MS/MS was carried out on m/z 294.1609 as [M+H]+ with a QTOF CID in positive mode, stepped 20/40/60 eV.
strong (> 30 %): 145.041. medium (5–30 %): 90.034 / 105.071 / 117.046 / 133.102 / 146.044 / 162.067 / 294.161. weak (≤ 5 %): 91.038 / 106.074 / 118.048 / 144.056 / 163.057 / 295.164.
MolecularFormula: C18H19N3O. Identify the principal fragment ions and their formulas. 162.067 C8H8N3O+; 145.041 C8H5N2O+; 133.102 C10H13+; 117.046 C7H5N2+; 105.071 C8H9+. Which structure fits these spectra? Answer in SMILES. N(C(=O)c1cccc2cn[nH]c12)C(C)Cc1ccccc1C.
